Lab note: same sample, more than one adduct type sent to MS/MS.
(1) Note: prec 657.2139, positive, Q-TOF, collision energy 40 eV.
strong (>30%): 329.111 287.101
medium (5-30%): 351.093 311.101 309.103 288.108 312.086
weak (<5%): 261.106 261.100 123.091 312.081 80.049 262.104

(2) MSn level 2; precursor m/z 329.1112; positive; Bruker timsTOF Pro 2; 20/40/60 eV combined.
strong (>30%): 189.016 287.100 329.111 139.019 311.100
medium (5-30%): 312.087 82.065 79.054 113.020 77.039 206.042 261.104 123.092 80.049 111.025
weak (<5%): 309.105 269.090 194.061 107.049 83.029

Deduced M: 328.1033 from 657.2139 as [2M+H]+, 328.1039 from 329.1112 as [M+H]+.
formula: C15H15F3N2O3
fragments: from the [2M+H]+ precursor, 329.111 C15H16F3N2O3+; 311.101 C15H14F3N2O2+; 287.101 C13H14F3N2O2+
smiles: O=C1CC2CCC(CN1)N2C(=O)c1cc(OC(F)F)ccc1F
